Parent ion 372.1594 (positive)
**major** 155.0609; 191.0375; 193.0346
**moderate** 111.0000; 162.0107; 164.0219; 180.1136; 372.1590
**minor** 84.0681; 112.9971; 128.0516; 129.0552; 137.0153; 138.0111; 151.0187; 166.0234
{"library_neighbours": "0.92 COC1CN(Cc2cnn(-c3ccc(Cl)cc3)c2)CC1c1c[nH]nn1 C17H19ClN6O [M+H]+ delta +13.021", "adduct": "[M+H]+", "formula": "C19H22ClN5O", "precursor_ion": "C19H23ClN5O+", "groups": "tertiary amine; benzene ring; piperazine; pyrazole; aryl chloride", "smiles": "c1(-n2cc(CN3CCN(Cc4cc(C)on4)CC3)cn2)ccc(Cl)cc1", "instrument": "Bruker timsTOF Pro 2", "collision_energy": "20/40/60 eV combined", "ccs": "191.8"}
